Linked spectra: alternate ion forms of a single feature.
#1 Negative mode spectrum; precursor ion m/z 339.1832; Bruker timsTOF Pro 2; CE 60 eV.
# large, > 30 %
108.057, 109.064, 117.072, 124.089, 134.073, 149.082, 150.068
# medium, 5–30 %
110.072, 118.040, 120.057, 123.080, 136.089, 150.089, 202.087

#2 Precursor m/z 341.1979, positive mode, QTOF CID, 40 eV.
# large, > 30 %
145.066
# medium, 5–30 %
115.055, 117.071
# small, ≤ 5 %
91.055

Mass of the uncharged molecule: 340.1905 from 339.1832 as [M-H]-; 340.1906 from 341.1979 as [M+H]+.
Provide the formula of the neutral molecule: C19H24N4O2
Which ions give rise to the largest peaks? from the [M+H]+ precursor, 145.066 C10H9O+, 117.071 C9H9+, 115.055 C9H7+
Structure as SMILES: CC(C)c1n[nH]c(C2CN(C(=O)c3ccc4c(c3)CCC4)CCO2)n1
